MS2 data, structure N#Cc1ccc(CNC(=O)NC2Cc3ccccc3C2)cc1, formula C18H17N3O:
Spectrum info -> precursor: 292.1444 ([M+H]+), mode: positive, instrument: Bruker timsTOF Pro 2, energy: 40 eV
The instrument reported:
(117.0705,100),(116.0501,46),(115.0548,36),(91.0546,13),(89.0393,5)
